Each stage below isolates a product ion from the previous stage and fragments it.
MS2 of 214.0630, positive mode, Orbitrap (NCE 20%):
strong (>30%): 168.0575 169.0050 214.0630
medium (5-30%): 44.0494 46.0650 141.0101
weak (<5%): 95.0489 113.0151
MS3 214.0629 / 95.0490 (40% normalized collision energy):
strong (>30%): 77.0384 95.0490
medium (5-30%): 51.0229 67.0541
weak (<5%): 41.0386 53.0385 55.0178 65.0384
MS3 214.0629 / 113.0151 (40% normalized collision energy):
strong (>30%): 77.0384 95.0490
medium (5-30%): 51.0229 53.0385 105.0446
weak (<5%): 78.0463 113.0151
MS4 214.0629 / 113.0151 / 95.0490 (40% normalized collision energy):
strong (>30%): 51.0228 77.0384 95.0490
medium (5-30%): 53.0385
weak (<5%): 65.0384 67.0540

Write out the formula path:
C10H13ClNO2+, minus C4H7NO2 gives C6H6Cl+
1. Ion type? [M+H]+
2. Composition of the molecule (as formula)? C10H12ClNO2
3. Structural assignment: c1(Cl)ccccc1C(C(=O)O)N(C)C
